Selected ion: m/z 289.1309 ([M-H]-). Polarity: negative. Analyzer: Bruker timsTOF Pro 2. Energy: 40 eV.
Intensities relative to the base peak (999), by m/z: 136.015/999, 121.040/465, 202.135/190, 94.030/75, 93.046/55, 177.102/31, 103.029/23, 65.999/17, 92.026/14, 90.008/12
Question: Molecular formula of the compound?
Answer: C14H18N4O3
Question: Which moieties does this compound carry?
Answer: amide, nitrile, pyrimidine
Question: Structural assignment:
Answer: N#Cc1cn(CCC(=O)NC2CCCCC2)c(=O)[nH]c1=O
